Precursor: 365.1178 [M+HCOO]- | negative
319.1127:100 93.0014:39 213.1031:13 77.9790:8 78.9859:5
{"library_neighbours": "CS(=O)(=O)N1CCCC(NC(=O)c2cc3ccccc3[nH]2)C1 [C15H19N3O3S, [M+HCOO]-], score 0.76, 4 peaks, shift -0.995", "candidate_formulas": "C16H20N2O3S (+0.4 ppm), C14H22F2N2S2 (+1.1 ppm), C10H23Cl2FN4O2 (+4.3 ppm); 55 CHNOPSFCl formulas within 10 ppm", "formula": "C16H20N2O3S", "neutral_losses": "CH2O2 (formic acid from the adduct) to 319.1127", "rdbe": "8", "groups": "sulfone; urea; benzene ring", "smiles": "c1ccc2ccccc2c1CN(C)C(=O)NCCS(C)(=O)=O", "instrument": "Bruker timsTOF Pro 2", "collision_energy": "stepped 20/40/60 eV", "ccs": "188.3"}
